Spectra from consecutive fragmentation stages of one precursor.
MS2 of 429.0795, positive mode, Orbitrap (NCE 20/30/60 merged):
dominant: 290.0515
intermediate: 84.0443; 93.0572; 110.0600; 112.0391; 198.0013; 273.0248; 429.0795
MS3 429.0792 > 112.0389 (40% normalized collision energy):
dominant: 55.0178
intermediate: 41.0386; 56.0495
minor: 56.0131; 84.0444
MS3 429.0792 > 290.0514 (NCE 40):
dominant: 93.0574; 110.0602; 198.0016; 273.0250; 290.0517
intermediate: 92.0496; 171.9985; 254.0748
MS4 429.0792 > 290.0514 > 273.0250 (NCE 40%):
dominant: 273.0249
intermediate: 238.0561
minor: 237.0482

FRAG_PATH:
C20H18ClN4O3S+ -(C15H12ClN3OS)-> C5H6NO2+
C20H18ClN4O3S+ -(C6H5NO3)-> C14H13ClN3S+ -(H3N)-> C14H10ClN2S+
Question: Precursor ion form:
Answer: [M+H]+
Question: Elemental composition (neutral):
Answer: C20H17ClN4O3S
Question: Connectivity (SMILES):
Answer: Cc1c(Cl)ccc2sc(N(Cc3ccccn3)C(=O)CN3C(=O)CCC3=O)nc12
